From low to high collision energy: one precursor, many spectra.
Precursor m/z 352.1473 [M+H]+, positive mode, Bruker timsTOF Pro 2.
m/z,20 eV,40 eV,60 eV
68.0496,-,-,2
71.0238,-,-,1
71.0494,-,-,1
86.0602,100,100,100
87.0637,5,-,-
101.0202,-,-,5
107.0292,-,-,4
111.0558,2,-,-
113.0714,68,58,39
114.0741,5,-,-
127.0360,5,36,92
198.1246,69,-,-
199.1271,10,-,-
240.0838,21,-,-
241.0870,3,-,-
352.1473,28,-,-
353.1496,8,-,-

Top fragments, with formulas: 240.0838 C12H12F2NO2+; 127.0360 C7H5F2+; 113.0714 C5H9N2O+; 86.0602 C4H8NO+. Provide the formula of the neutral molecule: C17H19F2N3O3. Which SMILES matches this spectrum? c1(CC(=O)N2CCOCC2c2nnc(C(C)C)o2)cc(F)ccc1F.
